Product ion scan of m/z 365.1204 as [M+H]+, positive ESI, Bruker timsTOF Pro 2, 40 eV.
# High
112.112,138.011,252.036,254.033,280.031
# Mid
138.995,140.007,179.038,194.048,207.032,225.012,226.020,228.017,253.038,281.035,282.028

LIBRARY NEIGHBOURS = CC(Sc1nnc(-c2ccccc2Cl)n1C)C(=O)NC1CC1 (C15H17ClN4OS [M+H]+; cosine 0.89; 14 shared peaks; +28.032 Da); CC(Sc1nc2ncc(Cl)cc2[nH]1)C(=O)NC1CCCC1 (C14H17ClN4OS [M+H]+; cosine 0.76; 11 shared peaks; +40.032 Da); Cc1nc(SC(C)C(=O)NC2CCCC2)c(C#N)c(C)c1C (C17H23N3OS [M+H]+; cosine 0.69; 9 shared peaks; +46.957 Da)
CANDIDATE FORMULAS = C17H21ClN4OS (+1.8 ppm), C9H16F4N6O5 (+3.6 ppm), C12H27ClFN2O3PS (-5.9 ppm); 121 CHNOPSFCl formulas within 10 ppm
FORMULA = C17H21ClN4OS
SMILES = CC(Sc1nnc(-c2ccccc2Cl)n1C)C(=O)NC1CCCC1
